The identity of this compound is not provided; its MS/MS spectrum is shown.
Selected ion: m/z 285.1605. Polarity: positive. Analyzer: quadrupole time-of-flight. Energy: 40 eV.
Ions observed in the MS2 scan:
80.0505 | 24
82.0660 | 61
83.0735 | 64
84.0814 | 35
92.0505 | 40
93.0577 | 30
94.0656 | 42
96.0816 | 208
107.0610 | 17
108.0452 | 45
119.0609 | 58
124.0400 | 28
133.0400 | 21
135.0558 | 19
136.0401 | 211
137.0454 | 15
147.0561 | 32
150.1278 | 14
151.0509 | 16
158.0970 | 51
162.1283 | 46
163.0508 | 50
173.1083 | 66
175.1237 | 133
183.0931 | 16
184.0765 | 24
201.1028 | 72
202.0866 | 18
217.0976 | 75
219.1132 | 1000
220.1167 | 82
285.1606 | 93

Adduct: [M+H]+
Precursor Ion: C17H21N2O2+
Fragments: 219.1132 C12H15N2O2+; 217.0976 C12H13N2O2+; 175.1237 C11H15N2+; 136.0401 C7H6NO2+; 96.0816 C6H10N+
Formula: C17H20N2O2
Rdbe: 9
Smiles: C1C2C3C=CC(C3)C2(C)CN1Cc1ncccc1C(=O)O
